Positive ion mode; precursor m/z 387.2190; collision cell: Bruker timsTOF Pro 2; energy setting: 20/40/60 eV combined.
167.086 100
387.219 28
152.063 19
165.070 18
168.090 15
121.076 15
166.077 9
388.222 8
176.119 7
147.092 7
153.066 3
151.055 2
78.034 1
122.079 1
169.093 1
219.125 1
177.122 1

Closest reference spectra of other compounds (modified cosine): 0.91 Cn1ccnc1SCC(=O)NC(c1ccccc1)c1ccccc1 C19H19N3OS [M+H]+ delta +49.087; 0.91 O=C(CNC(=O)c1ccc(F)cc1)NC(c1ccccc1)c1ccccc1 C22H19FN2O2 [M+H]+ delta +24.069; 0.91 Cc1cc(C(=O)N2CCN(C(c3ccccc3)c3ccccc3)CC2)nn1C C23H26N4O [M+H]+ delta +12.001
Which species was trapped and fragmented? [M+H]+
What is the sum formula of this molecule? C24H26N4O
Assigned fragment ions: 176.119 C10H14N3+, 167.086 C13H11+, 165.070 C13H9+, 147.092 C9H11N2+, 121.076 C7H9N2+
SMILES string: O=C(CN1CCN(c2ccccn2)CC1)NC(c1ccccc1)c1ccccc1
Exam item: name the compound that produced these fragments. N-(diphenylmethyl)-2-[4-(pyridin-2-yl)piperazin-1-yl]acetamide
